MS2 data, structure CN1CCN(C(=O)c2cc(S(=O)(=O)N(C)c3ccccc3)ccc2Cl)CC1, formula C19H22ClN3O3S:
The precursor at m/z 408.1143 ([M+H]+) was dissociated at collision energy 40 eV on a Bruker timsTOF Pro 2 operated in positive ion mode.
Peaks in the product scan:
m/z (Th)|Intensity|Ion
308.0145|1.00|C14H11ClNO3S+
202.9571|0.82|C7H4ClO3S+
195.0456|0.54|
138.9951|0.43|C7H4ClO+
238.0874|0.32|
137.9874|0.24|
CCS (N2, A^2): 199.6
